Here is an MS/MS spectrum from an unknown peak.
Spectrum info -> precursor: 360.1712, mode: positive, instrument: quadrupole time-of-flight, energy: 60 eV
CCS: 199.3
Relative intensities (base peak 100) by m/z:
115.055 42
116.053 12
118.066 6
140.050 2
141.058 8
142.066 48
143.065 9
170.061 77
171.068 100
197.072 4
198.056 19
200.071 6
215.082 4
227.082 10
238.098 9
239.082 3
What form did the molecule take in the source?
[M+H]+
Top-ranked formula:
C22H21N3O2
Identify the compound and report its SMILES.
NC1CN(C(=O)c2cccc(Oc3ccncc3)c2)CC1c1ccccc1
